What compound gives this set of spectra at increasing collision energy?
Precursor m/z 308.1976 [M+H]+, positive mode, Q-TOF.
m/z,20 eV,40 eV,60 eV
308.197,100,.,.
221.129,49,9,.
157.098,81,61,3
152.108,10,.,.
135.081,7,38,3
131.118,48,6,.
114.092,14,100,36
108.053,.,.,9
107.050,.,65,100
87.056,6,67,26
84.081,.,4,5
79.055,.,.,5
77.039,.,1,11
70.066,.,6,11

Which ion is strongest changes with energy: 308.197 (C16H26N3O3+) at the low end, 107.050 (C7H7O+) at the high end.
Formula	C16H25N3O3
Smiles	CC(Cc1ccc(O)cc1)NC(=O)NCCN1CCOCC1
